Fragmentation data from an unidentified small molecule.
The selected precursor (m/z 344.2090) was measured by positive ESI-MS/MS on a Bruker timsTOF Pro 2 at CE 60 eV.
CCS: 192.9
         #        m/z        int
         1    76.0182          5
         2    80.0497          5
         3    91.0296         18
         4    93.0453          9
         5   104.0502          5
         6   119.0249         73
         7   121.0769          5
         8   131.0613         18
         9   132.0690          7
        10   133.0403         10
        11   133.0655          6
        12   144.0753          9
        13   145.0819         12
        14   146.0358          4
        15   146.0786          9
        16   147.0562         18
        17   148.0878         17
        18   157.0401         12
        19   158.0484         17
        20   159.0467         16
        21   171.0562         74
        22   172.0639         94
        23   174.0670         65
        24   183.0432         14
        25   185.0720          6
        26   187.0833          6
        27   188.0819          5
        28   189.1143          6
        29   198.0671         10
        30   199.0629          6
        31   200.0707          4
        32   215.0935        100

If [M+H]+ is correct, the neutral compound is 344.2090 - 1.0073 = 343.2017 Da.
Mass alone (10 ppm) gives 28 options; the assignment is C18H25N5O2, error +2.6 ppm, RDBE 9.
Peak-by-peak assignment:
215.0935 C11H11N4O+, loss of C7H15NO
174.0670 C9H8N3O+, loss of C9H18N2O
171.0562 C10H7N2O+, loss of C8H19N3O
148.0878 C8H10N3+, loss of C10H16N2O2
147.0562 C8H7N2O+, loss of C10H19N3O
119.0249 C6H3N2O+, loss of C12H23N3O
91.0296 C5H3N2+, loss of C13H23N3O2
Candidate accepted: n1cc(NC(=O)NCCC2CCCCO2)ccc1-n1nc(C)cc1C, C18H25N5O2.
